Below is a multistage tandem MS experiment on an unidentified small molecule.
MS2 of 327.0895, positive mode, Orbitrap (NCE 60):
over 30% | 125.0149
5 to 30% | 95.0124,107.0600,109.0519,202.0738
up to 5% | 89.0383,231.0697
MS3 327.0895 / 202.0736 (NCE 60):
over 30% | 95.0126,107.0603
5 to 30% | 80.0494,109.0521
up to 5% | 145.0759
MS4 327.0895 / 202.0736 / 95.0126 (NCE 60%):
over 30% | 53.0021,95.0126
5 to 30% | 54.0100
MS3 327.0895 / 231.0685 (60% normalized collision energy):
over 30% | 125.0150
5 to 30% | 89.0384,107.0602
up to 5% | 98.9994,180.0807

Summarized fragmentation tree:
C18H16ClN2O2+, minus C7H6Cl gives C11H10N2O2+, minus C6H7N2 gives C5H3O2+
C18H16ClN2O2+, minus C5H4O2 gives C13H12ClN2+
Adduct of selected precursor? [M+H]+. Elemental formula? C18H15ClN2O2. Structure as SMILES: O=C(Nc1ccc(NCc2ccc(Cl)cc2)cc1)c1ccco1.
